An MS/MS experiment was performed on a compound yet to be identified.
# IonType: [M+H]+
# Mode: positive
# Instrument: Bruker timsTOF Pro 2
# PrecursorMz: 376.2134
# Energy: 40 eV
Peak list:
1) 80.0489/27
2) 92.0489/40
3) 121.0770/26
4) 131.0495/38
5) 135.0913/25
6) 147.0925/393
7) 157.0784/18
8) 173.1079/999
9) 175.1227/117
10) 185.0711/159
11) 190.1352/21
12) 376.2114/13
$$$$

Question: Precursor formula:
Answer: C22H26N5O+
Question: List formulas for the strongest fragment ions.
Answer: 185.0711 C11H9N2O+, 173.1079 C11H13N2+, 147.0925 C9H11N2+
Question: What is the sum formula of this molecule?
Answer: C22H25N5O
Question: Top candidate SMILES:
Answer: n1ccc(CN2CCC(NC(=O)c3ccc(Cn4ccnc4)cc3)CC2)cc1
